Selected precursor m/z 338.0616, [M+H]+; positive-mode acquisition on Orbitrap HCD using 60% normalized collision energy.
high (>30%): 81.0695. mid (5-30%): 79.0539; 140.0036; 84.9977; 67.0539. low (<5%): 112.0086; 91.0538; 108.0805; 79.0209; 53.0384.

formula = C14H15N3O3S2
smiles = CS(=O)(=O)c1sccc1-c1noc(C2(C#N)CCCCC2)n1
